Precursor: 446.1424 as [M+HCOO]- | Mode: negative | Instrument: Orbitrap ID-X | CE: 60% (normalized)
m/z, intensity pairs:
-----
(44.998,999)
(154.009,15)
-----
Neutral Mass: 401.1443
Precursor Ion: C18H28N3O6S2-
Formula: C17H27N3O4S2
Rdbe: 6
Groups: amide; alcohol; tertiary amine; sulfonamide; piperidine; piperazine; thiophene
Smiles: CS(=O)(=O)N1CCC(C(=O)N2CCN(CC(O)c3cccs3)CC2)CC1
